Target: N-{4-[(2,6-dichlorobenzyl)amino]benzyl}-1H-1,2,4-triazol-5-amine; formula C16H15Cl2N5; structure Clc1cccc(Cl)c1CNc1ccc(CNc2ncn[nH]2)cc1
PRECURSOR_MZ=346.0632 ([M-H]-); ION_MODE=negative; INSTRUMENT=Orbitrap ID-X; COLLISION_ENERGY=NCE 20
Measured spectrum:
Large, above 30% of base peak at m/z 346.0631 [C16H14Cl2N5-].
Medium, 5-30% at m/z 82.0279 [C2H2N4-], 83.0357 [C2H3N4-], 186.0780 [C9H8N5-], 262.0190 [C14H10Cl2N-].
Small, below 5% at m/z 200.0941 [C10H10N5-].
